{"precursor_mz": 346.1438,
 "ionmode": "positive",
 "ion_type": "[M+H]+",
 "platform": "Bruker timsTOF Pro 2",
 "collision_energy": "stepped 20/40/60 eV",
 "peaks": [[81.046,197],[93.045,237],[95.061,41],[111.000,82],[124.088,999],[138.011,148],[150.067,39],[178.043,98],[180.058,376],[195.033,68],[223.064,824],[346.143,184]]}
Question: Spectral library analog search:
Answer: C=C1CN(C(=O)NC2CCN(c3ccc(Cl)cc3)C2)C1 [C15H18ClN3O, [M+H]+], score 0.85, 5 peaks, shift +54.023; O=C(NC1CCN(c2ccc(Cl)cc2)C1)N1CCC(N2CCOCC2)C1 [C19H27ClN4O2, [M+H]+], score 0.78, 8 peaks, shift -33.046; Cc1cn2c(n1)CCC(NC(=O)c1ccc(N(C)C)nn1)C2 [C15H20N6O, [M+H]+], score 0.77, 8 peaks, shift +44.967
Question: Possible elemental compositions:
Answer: C17H20ClN5O (+2.6 ppm), C11H25Cl2N5O3 (+8.9 ppm), C10H19N9O3S (+9.8 ppm); 64 CHNOPSFCl formulas within 10 ppm
Question: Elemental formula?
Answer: C17H20ClN5O
Question: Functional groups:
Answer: aniline nitrogen; urea; benzene ring; pyrrolidine; aryl chloride
Question: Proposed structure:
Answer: CN(Cc1cnccn1)C(=O)NC1CCN(c2ccc(Cl)cc2)C1
